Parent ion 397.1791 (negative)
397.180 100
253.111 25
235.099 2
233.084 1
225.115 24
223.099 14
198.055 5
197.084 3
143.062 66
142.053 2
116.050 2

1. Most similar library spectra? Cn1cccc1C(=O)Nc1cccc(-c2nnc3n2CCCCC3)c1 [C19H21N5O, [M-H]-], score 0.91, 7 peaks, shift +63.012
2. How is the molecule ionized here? [M-H]-
3. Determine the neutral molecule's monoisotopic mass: 398.1855
4. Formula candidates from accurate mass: C14H31ClN6O3S (-0.8 ppm), C23H22N6O (+2.2 ppm), C15H23F5N6O (+2.6 ppm); 95 CHNOPSFCl formulas within 10 ppm
5. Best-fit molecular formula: C23H22N6O
6. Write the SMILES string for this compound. O=C(Nc1cccc(-c2nnc3n2CCCCC3)c1)c1ccc(-n2cccn2)cc1
7. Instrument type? Bruker timsTOF Pro 2
8. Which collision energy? 40 eV
9. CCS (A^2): 208.1
